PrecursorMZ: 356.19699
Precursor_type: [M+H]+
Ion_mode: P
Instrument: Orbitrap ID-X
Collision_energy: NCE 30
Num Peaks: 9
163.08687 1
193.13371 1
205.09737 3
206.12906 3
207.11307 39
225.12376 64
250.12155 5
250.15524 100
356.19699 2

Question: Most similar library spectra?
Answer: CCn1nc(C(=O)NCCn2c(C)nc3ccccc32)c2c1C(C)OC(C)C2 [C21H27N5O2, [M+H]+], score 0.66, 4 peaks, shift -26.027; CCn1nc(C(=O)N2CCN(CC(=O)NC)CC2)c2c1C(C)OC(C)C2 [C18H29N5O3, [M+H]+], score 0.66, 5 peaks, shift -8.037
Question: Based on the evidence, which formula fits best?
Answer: C20H25N3O3
Question: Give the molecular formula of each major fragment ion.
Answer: 250.15524 C13H20N3O2+, 207.11307 C11H15N2O2+
Question: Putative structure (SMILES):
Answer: CCn1nc(C(=O)N2CCOc3ccccc3C2)c2c1C(C)OC(C)C2
